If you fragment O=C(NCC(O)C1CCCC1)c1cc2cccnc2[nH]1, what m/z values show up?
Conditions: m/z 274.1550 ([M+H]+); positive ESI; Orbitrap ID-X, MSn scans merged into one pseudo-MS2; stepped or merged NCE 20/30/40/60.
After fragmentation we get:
63.0229=0.22 90.0338=0.36 117.0446=0.53[C7H5N2+] 135.0553=0.08 145.0396=0.46[C8H5N2O+] 163.0502=1.00 256.1445=0.14[C15H18N3O+] 274.1552=0.20[C15H20N3O2+]
